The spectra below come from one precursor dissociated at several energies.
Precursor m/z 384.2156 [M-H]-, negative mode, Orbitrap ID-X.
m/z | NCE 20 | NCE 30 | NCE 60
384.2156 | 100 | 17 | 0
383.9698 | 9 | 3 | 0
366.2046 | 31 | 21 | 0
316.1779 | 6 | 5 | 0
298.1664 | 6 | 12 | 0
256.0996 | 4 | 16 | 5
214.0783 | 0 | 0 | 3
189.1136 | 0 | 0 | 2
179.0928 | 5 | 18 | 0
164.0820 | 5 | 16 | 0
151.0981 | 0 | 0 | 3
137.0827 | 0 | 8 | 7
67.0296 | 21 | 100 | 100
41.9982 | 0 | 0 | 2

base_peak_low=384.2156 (C19H26N7O2-); base_peak_high=67.0296 (C3H3N2-)
Fragments: 366.2046 C19H24N7O-; 298.1664 C16H20N5O-; 179.0928 C8H11N4O-; 164.0820 C8H10N3O-; 67.0296 C3H3N2-
Formula: C19H27N7O2
Smiles: CN(C)c1cc(N2CC(O)CC2CNC(=O)C2CC(n3ccnc3)C2)ncn1
